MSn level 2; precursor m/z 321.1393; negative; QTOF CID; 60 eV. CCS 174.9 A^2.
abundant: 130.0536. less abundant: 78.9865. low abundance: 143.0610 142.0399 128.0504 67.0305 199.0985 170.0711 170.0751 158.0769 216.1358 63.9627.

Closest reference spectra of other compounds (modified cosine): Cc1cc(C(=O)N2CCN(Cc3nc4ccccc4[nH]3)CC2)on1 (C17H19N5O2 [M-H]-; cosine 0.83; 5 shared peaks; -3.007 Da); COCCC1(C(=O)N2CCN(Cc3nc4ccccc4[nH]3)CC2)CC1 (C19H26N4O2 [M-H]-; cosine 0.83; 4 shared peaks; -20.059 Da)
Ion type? [M-H]-
Candidate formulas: C13H16F2N8 (-0.1 ppm), C16H28Cl2O2 (-0.2 ppm), C15H22N4O2S (+0.7 ppm), C13H24FN2O4P (+2.5 ppm); 38 CHNOPSFCl formulas within 10 ppm
State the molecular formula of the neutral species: C15H22N4O2S
Index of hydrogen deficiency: 7
Structural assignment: CS(=O)(=O)CCN1CCN(Cc2ccc3cn[nH]c3c2)CC1
